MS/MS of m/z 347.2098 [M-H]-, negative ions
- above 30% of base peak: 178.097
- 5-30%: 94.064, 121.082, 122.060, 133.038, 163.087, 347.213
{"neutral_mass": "348.2161", "formula": "C18H28N4O3", "fragments": "178.097 C9H12N3O-, 163.087 C9H11N2O-, 94.064 C6H8N-", "smiles": "CNC(=O)C1CN(C(=O)C2(CCOC)CCC2)CC1c1cnn(C)c1", "instrument": "Bruker timsTOF Pro 2", "collision_energy": "stepped 20/40/60 eV", "ccs": "191.5"}
